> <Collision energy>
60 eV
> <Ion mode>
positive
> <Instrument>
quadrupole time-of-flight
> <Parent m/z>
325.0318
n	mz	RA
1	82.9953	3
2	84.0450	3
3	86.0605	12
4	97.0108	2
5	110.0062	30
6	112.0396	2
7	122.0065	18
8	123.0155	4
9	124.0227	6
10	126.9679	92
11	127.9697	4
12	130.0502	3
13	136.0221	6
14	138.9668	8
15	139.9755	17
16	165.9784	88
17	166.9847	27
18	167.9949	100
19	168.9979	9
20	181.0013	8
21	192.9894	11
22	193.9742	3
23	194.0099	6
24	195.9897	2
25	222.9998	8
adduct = [M+H]+
formula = C13H12N2O4S2
smiles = s1cccc1-c1ncc(C(=O)N2CCOC(C(=O)O)C2)s1
